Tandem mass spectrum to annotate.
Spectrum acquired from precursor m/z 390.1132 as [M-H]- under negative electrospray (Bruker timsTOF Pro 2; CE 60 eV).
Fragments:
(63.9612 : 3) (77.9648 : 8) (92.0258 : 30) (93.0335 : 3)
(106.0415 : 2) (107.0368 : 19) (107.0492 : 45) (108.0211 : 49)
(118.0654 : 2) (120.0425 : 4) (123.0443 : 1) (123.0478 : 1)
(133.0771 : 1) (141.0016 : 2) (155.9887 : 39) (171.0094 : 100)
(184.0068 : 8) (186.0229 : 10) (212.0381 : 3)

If [M-H]- is correct, the neutral compound is 390.1132 + 1.0073 = 391.1205 Da.
136 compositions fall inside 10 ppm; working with C18H21N3O5S (+0.7 ppm; RDBE 10).
Fragment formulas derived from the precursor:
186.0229 C7H8NO3S-, loss of C11H12N2O2
184.0068 C7H6NO3S-, loss of C11H14N2O2
107.0492 C7H7O-, loss of C11H13N3O4S
77.9648 NO2S-, loss of C18H20N2O3
63.9612 O2S-, loss of C18H20N3O3
Give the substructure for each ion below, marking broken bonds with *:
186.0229 *N(*)S(=O)(=O)c1ccc(OC)cc1
184.0068 *N(*)S(=O)(=O)c1ccc(OC)cc1
107.0492 *c1ccc(OC)cc1
It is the C18H21N3O5S compound drawn as COc1ccc(S(=O)(=O)N2CCN(Cc3ncccc3C(=O)O)CC2)cc1.
